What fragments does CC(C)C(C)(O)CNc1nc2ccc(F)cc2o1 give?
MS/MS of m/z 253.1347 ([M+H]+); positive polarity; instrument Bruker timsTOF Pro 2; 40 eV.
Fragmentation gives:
peak(83.0294, 15) | peak(83.0855, 30) | peak(98.0403, 30) | peak(100.1121, 6) | peak(110.0402, 50) | peak(111.0242, 27) | peak(126.0349, 30) | peak(128.0508, 100)
CCS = 156.8
